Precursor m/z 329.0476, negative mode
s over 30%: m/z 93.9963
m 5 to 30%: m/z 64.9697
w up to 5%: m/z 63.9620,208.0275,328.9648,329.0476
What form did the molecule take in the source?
[M-H]-
Formula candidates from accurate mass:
C11H15N4O4PS (-0.9 ppm), C12H15ClN4O3S (-1.4 ppm), C14H16Cl2N2O3 (+3.3 ppm); 54 CHNOPSFCl formulas within 5 ppm
Which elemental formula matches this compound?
C12H15ClN4O3S
Can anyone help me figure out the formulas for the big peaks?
93.9963 CH4NO2S-; 64.9697 HO2S-
Connectivity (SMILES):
CNS(=O)(=O)CCn1cc(-c2ccc(OC)cc2Cl)nn1
Instrument:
Orbitrap ID-X
CE:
NCE 15%
